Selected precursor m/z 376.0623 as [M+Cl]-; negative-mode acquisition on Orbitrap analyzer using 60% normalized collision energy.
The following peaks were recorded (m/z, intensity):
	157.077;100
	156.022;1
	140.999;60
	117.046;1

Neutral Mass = 341.0931
Candidate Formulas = C8H14ClF2N9O2 (+0.6 ppm), C18H16ClN3O2 (-0.6 ppm), C15H19NO6S (-1.2 ppm), C16H12FN5O3 (+1.4 ppm), C12H16F4N3O2P (+3.7 ppm); 35 CHNOPSFCl formulas within 5 ppm
Formula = C18H16ClN3O2
Precursor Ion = C18H16Cl2N3O2-
Class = Organoheterocyclic compounds / Quinolines and derivatives
Smiles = c1(NC(=O)Nc2cc(C)nc3ccccc23)cc(Cl)ccc1OC
